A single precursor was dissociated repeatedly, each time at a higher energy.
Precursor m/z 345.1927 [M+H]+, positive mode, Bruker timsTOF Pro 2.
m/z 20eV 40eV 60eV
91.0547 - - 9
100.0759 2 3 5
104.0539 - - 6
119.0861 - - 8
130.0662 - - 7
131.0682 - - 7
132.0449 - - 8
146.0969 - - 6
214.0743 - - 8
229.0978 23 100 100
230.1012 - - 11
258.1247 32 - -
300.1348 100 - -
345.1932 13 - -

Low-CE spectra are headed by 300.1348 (C16H18N3O3+); high-CE spectra are headed by 229.0978 (C13H13N2O2+).
fragments: 300.1348 C16H18N3O3+; 258.1247 C14H16N3O2+; 229.0978 C13H13N2O2+
formula: C18H24N4O3
name: 3-({4-hydroxy-1-[3-(propan-2-yl)phenyl]-1H-pyrazol-3-yl}formamido)-N,N-dimethylpropanamide
smiles: CC(C)c1cccc(-n2cc(O)c(C(=O)NCCC(=O)N(C)C)n2)c1
